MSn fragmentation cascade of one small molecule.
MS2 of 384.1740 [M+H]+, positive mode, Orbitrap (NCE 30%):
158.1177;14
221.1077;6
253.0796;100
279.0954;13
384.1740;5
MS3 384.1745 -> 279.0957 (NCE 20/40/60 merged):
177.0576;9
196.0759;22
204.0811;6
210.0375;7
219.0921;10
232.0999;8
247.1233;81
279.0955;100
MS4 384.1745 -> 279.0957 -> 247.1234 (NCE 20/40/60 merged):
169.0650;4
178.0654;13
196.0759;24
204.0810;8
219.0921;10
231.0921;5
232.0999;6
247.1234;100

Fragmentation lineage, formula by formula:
C21H26N3O2S+ -(C4H11NO2)-> C17H15N2S+ -(S)-> C17H15N2+
1. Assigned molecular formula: C21H25N3O2S
2. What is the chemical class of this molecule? Dibenzothiazepines
3. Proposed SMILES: OCCOCCN1CCN(C2=Nc3ccccc3Sc3ccccc32)CC1
4. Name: quetiapine
